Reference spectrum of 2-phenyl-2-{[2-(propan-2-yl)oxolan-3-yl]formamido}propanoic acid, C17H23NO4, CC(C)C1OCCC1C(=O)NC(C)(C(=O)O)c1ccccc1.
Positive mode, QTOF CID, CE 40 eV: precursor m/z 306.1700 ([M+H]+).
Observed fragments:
69.033 7
77.039 4
95.086 13
103.055 100
120.081 54
121.065 23
140.108 12
149.061 26
CCS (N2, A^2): 171.6
